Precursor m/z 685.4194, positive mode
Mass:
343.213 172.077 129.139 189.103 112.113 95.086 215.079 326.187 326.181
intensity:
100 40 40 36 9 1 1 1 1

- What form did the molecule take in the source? [2M+H]+
- Which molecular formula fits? C19H26N4O2
- Which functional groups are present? primary amine, urea, benzene ring, pyridine
- Structure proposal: C(=O)(NCc1cc2ccccc2n(C)c1=O)NC(CN)C1CCCC1
- Instrument: Bruker timsTOF Pro 2
- CE: 20/40/60 eV combined
- Collision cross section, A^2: 254.8
